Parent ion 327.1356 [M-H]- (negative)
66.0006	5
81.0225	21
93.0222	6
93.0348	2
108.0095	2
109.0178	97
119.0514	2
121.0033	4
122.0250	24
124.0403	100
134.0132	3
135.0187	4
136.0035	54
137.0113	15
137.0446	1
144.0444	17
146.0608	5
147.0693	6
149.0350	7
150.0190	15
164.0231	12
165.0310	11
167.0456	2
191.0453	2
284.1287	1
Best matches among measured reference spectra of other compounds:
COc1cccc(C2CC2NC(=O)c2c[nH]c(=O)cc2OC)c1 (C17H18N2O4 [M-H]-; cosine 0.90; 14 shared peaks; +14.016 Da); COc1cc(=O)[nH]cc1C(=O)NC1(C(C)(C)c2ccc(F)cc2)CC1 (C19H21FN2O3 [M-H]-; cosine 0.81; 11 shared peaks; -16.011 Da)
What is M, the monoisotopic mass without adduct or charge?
328.1423
Candidate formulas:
C18H20N2O4 (+1.7 ppm), C16H25FN2S2 (-4.4 ppm), C14H26ClFO5 (-7.3 ppm); 50 CHNOPSFCl formulas within 10 ppm
Elemental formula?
C18H20N2O4
Peak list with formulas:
150.0190 C7H4NO3-, 144.0444 C9H6NO-, 137.0113 C6H3NO3-, 136.0035 C6H2NO3-, 124.0403 C6H6NO2-, 122.0250 C6H4NO2-, 109.0178 C5H3NO2-, 81.0225 C4H3NO-
Rings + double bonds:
10
Assigned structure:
CCOc1ccc(C2CC2NC(=O)c2c[nH]c(=O)cc2OC)cc1
MS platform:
Bruker timsTOF Pro 2
Energy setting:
40 eV
CCS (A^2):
194.5
